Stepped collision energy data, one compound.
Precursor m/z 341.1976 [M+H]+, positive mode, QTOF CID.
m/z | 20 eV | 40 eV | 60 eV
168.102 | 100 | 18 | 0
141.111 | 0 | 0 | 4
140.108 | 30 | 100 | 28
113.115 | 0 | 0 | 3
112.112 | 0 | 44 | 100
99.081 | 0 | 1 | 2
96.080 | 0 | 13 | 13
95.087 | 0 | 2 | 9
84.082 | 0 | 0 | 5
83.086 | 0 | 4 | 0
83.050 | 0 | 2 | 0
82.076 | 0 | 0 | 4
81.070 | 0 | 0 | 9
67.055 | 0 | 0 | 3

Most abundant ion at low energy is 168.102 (C9H14NO2+); at high energy it is 112.112 (C7H14N+).
{"fragments": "168.102 C9H14NO2+, 140.108 C8H14NO+, 112.112 C7H14N+, 96.080 C6H10N+", "formula": "C19H24N4O2", "smiles": "Cc1n[nH]c(-c2ccccc2)c1NC(=O)CN1CCCCCCC1=O"}
